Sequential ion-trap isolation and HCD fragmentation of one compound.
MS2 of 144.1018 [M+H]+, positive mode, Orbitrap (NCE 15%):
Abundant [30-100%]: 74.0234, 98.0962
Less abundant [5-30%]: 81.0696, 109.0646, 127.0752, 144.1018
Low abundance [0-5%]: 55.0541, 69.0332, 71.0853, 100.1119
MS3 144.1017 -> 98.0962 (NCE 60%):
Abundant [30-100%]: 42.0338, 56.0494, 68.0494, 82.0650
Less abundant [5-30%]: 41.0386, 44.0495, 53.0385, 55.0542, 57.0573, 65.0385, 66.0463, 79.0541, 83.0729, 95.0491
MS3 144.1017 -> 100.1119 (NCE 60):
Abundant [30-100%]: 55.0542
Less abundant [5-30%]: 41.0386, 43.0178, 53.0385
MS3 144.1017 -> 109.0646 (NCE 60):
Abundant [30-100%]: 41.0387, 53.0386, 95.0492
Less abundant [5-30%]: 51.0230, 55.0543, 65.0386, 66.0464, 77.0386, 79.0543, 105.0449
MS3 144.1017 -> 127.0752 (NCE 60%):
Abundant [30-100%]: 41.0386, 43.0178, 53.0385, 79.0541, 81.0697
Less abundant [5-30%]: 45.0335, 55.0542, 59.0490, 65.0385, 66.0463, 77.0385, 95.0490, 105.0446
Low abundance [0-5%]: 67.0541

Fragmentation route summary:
C7H14NO2+ -(CH2O2)-> C6H12N+
C7H14NO2+ -(CO2)-> C6H14N+
C7H14NO2+ -(H5NO)-> C7H9O+
C7H14NO2+ -(H3N)-> C7H11O2+
{"formula": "C7H13NO2", "name": "C7H13NO2", "smiles": "C(=O)(O)C(N)C(C)C1CC1"}
